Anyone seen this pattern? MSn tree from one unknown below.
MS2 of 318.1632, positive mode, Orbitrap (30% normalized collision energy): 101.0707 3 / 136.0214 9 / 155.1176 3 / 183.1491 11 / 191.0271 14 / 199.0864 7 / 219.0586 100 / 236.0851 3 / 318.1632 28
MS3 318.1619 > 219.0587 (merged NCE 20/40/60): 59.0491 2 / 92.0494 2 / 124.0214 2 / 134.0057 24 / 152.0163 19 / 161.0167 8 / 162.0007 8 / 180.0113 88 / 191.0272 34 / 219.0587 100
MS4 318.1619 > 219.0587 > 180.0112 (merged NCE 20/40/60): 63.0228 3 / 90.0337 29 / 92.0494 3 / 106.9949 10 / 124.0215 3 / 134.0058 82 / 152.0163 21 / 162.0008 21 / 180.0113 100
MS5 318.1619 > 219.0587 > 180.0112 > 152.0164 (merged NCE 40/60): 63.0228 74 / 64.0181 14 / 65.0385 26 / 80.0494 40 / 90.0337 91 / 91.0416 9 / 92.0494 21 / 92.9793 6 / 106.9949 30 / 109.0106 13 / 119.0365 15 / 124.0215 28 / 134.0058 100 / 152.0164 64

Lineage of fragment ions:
C17H24N3OS+ -(C6H13N)-> C11H11N2OS+
Q: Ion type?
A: [M+H]+
Q: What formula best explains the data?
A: C17H23N3OS
Q: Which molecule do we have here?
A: N-[3-(cyclohexylamino)propyl]-1,3-benzothiazole-2-carboxamide
Q: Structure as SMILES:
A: O=C(NCCCNC1CCCCC1)c1nc2ccccc2s1
